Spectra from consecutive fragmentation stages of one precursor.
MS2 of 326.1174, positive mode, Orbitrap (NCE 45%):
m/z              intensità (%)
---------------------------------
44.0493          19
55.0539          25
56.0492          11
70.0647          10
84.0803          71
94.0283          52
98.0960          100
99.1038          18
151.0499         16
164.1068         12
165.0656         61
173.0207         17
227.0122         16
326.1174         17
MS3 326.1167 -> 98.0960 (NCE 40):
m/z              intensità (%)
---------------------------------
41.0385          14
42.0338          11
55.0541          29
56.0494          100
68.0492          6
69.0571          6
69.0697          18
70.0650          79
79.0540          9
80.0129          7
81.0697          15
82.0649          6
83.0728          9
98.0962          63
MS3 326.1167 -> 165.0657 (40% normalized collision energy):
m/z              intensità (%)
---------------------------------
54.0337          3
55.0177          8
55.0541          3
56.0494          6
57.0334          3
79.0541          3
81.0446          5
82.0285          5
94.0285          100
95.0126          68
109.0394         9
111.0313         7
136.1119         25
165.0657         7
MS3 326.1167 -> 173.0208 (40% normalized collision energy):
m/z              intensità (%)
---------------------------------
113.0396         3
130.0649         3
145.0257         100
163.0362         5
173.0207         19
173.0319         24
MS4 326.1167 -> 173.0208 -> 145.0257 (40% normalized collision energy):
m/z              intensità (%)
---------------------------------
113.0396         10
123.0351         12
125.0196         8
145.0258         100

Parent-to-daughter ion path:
C14H20N3O4S+ -(C8H8N2O4S)-> C6H12N+
C14H20N3O4S+ -(C6H11NO2S)-> C8H9N2O2+
Question: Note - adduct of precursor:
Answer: [M+H]+
Question: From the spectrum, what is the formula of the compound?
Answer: C14H19N3O4S
Question: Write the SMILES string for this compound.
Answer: CCc1nnc(-c2ccc(S(=O)(=O)N3CCCC(C)C3)o2)o1
Question: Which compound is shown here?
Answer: 1-{[5-(5-ETHYL-1,3,4-OXADIAZOL-2-YL)FURAN-2-YL]SULFONYL}-3-METHYLPIPERIDINE
